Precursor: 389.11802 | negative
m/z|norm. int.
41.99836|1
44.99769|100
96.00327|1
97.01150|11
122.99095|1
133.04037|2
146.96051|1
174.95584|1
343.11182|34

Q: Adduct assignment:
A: [M+HCOO]-
Q: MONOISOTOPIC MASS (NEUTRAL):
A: 344.1195
Q: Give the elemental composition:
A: C18H20N2O3S
Q: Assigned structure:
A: COc1ccc(N2CC(CNC(=O)Cc3cccs3)CC2=O)cc1
Q: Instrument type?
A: Orbitrap ID-X, MSn scans merged into one pseudo-MS2
Q: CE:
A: NCE 15/20/40/60 merged
